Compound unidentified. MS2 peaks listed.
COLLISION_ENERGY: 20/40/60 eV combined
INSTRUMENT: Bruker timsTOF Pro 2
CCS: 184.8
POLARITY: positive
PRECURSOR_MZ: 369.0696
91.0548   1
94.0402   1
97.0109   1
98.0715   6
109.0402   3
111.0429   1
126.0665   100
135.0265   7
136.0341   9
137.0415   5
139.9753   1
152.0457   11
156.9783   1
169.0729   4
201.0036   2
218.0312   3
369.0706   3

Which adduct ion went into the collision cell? [M+H]+
Proposed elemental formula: C14H16N4O4S2
Substructures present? urea, thiophene
Structure, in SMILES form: CC1CC(NC(=O)Nc2nccn(C)c2=O)c2ccsc2S1(=O)=O
